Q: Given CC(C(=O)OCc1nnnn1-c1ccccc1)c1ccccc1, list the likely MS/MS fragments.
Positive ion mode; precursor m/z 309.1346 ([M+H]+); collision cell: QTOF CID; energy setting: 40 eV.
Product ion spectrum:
Low abundance (<5%): m/z 119.061
Less abundant (5-30%): m/z 77.039 [C6H5+]; 79.054 [C6H7+]; 103.054 [C8H7+]; 104.050; 131.061; 177.078 [C8H9N4O+]
Abundant (>30%): m/z 105.070 [C8H9+]
CCS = 167.6
